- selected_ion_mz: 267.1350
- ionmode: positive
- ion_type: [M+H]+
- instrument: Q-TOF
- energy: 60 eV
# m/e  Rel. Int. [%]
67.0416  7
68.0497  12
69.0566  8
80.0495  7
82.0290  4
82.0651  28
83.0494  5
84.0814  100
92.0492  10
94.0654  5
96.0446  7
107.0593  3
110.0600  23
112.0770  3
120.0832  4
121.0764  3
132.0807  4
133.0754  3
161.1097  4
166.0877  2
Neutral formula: C13H18N2O4
In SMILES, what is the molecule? Cc1noc(C)c1CC(=O)N1CCC(C)(C(=O)O)C1
